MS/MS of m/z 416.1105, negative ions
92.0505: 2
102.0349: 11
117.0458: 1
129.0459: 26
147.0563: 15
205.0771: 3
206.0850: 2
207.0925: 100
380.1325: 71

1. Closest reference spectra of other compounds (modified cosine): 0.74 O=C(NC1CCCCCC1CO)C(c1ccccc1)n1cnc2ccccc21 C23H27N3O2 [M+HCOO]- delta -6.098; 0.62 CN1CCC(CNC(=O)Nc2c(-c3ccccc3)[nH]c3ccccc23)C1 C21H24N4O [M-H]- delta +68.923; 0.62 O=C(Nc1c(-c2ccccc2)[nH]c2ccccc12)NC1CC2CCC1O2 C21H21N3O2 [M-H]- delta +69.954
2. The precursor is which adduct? [M+Cl]-
3. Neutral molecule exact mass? 381.1401
4. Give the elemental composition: C20H17F2N5O
5. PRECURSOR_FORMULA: C20H17ClF2N5O-
6. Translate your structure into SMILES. c1ccc2c(c1)ncn2C(C(=O)Nc1cnn(C)c1C(F)F)c1ccccc1
7. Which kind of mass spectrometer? Orbitrap ID-X, MSn scans merged into one pseudo-MS2
8. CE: merged NCE 15/20/40/60
